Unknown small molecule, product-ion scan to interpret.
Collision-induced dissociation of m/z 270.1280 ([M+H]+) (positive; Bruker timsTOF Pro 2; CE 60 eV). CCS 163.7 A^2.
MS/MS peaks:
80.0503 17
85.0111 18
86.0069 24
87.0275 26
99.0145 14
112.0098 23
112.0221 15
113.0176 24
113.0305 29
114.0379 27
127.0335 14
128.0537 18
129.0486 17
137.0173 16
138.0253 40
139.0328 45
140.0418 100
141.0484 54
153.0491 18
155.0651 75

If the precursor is [M+H]+, then M = 270.1280 - 1.0073 = 269.1207 Da.
Against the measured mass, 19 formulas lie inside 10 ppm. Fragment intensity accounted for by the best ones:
C12H19N3O2S +3.4 ppm, 100%
C11H21ClFNO3 +4.9 ppm, 66%
C10H21FNO4P +5.6 ppm, 69%
C9H17F2N3O4 +7.5 ppm, 68%
A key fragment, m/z 113.0305, matches C5H7NS+ derived from C12H19N3O2S and has no counterpart in C10H21FNO4P.
The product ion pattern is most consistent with C12H19N3O2S (mass error +3.4 ppm, RDBE 5).
Interpreting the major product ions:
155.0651 C7H11N2S+, loss of C5H9NO2
141.0484 C6H9N2S+, loss of C6H11NO2
140.0418 C6H8N2S+, loss of C6H12NO2
139.0328 C6H7N2S+, loss of C6H13NO2
138.0253 C6H6N2S+, loss of C6H14NO2
Annotation: CCc1cnc(N2CCN(CCC(=O)O)CC2)s1, C12H19N3O2S
